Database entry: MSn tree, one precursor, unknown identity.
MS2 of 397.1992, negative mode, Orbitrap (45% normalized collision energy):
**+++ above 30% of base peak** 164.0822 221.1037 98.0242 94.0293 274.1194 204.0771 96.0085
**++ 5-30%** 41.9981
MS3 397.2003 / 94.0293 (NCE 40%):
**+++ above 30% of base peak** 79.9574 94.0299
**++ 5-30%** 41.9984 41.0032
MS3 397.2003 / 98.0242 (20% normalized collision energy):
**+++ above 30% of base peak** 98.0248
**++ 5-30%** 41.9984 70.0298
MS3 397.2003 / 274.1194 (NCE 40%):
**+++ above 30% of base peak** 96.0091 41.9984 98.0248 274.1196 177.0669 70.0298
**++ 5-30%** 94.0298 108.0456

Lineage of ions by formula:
C20H25N6O3-, minus C15H21N5O2 gives C5H4NO-
C20H25N6O3-, minus C16H21N5O gives C4H4NO2-
C20H25N6O3-, minus C6H9N3 gives C14H16N3O3-
Adduct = [M-H]-
Formula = C20H26N6O3
Smiles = CN1C(=O)CC(C(=O)NCc2cccnc2N2CCOCC2)C1c1nccn1C
